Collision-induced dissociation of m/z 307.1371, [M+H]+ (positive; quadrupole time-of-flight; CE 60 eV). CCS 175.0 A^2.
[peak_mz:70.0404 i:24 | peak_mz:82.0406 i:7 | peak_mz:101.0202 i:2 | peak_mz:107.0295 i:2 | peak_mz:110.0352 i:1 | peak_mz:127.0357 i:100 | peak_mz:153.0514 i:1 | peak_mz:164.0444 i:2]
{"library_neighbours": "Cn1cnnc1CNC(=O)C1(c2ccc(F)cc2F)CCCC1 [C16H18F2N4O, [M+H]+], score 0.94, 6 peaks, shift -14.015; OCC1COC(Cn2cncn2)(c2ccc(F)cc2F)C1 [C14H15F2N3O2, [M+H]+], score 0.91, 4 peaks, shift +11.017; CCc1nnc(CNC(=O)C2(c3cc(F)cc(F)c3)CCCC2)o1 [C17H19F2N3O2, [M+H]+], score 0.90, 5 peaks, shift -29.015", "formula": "C15H16F2N4O", "smiles": "c1cc(F)cc(F)c1C1(NC(=O)Cn2ccnn2)CCCC1"}
